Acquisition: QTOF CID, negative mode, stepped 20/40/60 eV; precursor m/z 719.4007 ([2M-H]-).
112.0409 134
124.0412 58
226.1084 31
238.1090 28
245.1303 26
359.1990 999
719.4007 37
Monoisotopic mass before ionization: 360.2049
Formula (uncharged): C20H28N2O4
Q: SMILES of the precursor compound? C1CC(=O)N(c2ccc(C)c(C)c2)CC1C(=O)NCC(CCC)C(=O)O
